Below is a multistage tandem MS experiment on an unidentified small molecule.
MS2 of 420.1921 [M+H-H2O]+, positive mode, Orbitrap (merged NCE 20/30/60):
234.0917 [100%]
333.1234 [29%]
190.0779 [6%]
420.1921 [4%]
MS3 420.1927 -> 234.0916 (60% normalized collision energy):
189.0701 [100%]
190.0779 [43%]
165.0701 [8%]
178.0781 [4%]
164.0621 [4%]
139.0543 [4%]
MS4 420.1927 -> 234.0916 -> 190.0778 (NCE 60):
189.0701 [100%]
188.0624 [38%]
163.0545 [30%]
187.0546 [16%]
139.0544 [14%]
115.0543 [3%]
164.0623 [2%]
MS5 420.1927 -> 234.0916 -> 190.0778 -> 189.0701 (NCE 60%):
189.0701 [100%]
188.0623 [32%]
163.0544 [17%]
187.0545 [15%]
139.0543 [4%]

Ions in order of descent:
C24H26N3O4+ -(C8H14N2O3)-> C16H12NO+ -(CH2NO)-> C15H10+ -(H)-> C15H9+
formula	C24H27N3O5
smiles	N1(Cc2ccc(C#Cc3ccc(C(=O)NC(C(=O)NO)C(C)O)cc3)cc2)CCOCC1
